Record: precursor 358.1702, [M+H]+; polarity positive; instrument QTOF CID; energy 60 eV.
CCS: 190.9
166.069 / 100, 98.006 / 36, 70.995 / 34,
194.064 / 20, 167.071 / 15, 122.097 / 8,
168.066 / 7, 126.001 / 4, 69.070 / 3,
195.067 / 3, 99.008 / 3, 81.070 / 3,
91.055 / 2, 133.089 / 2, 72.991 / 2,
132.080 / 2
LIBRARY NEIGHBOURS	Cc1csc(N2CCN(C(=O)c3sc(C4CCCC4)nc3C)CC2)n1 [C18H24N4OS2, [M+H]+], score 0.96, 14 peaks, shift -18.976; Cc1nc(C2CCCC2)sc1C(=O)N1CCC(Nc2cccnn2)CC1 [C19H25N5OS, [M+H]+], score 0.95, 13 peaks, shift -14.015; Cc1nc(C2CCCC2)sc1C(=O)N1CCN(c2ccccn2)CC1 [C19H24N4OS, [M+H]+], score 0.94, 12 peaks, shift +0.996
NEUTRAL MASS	357.1623
CANDIDATE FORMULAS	C12H22F3N5O4 (+1.5 ppm), C18H23N5OS (+1.7 ppm), C15H21F2N5O3 (+4.7 ppm), C14H25F2NO7 (+8.4 ppm); 53 CHNOPSFCl formulas within 10 ppm
FORMULA	C18H23N5OS
SMILES	Cc1nc(C2CCCC2)sc1C(=O)N1CCN(c2cccnn2)CC1
NAME	3-[4-(2-cyclopentyl-4-methyl-1,3-thiazole-5-carbonyl)piperazin-1-yl]pyridazine
